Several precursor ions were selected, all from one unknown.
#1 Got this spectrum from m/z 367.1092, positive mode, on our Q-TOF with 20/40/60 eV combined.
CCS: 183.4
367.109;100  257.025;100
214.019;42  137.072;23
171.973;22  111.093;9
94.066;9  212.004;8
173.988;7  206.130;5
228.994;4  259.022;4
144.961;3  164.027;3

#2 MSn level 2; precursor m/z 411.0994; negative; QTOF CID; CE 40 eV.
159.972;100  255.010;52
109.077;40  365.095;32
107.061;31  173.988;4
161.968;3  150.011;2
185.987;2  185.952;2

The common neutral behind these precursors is 366.1019 from 367.1092 as [M+H]+; 366.1012 from 411.0994 as [M+HCOO]-.
FORMULA	C17H20Cl2N4O
FRAGMENTS	from the [M+HCOO]- precursor, 365.095 C17H19Cl2N4O-; 255.010 C11H9Cl2N2O-; 159.972 C6H4Cl2N-; 109.077 C6H9N2-; 107.061 C6H7N2-
SMILES	c1(Cl)cc(Cl)ccc1N1CCC(NC(=O)N2CCC(C#N)CC2)C1
